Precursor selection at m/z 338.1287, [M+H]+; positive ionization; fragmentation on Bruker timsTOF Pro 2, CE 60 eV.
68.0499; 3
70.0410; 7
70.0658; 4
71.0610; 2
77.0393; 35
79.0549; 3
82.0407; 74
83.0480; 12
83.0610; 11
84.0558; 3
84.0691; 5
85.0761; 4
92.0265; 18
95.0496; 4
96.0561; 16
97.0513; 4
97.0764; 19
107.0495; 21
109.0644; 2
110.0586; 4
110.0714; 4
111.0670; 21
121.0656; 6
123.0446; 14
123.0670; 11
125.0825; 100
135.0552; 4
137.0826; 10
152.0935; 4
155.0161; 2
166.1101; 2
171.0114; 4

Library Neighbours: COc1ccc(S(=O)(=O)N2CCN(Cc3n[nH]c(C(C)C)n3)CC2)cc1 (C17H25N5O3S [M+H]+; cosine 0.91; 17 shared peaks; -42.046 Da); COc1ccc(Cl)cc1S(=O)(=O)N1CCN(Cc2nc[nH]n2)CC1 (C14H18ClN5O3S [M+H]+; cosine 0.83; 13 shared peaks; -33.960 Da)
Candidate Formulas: C14H19N5O3S (+1.7 ppm), C12H21F2N5S2 (+2.3 ppm), C8H22Cl2FN7O2 (+5.4 ppm), C10H21ClN7O2P (+9.3 ppm); 62 CHNOPSFCl formulas within 10 ppm
Formula: C14H19N5O3S
Precursor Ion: C14H20N5O3S+
Fragments: 125.0825 C5H9N4+, 123.0670 C5H7N4+, 111.0670 C4H7N4+, 107.0495 C7H7O+, 97.0764 C5H9N2+, 96.0561 C4H6N3+, 82.0407 C3H4N3+, 77.0393 C6H5+
Rdbe: 8
Smiles: COc1ccc(S(=O)(=O)N2CCN(Cc3nc[nH]n3)CC2)cc1
